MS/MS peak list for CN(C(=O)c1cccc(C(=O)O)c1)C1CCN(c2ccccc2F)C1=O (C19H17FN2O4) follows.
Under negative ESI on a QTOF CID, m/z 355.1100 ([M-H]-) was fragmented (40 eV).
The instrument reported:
mz = [77.0388, 110.0414, 119.0501, 120.0287, 121.0290, 128.0498, 130.0647, 134.0603, 136.0568, 142.0656, 146.0409, 156.0826, 158.0629, 160.0735, 160.0795, 173.0483, 174.0943, 188.0708, 200.0725, 204.0814]
i = [0.290, 0.165, 0.392, 0.090, 0.330, 0.090, 0.094, 1.000, 0.098, 0.074, 0.741, 0.124, 0.093, 0.081, 0.177, 0.211, 0.071, 0.073, 0.123, 0.164]
ion = ["C6H5-", "C6H5FN-", "C8H7O-", "", "C7H5O2-", "C9H6N-", "C9H8N-", "C8H8NO-", "C8H7FN-", "C10H8N-", "C9H5FN-", "", "", "", "", "C10H7NO2-", "", "C11H10NO2-", "", ""]
